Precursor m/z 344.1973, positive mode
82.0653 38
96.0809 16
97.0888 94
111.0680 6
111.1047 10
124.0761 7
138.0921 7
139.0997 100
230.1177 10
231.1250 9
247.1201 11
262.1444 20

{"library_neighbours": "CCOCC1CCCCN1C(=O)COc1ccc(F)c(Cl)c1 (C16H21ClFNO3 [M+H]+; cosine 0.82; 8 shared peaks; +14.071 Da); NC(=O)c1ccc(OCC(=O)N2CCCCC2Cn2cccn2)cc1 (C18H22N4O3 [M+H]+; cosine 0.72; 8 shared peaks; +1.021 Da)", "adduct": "[M+H]+", "neutral_mass": "343.1896", "candidate_formulas": "C19H25N3O3 (+1.3 ppm), C14H28F3N3OS (-1.4 ppm), C11H29N5O5S (+3.2 ppm), C9H26FN9O2S (-4.1 ppm), C14H25F4N3O2 (+5.1 ppm); 38 CHNOPSFCl formulas within 10 ppm", "formula": "C19H25N3O3", "fragments": "262.1444 C15H20NO3+; 231.1250 C14H17NO2+; 230.1177 C14H16NO2+; 139.0997 C8H13NO+; 111.1047 C7H13N+; 97.0888 C6H11N+; 96.0809 C6H10N+; 82.0653 C5H8N+", "smiles": "COc1ccccc1OCC(=O)N1CCCCC1Cn1cc(C)cn1", "instrument": "Bruker timsTOF Pro 2", "collision_energy": "40 eV", "ccs": "180.2"}
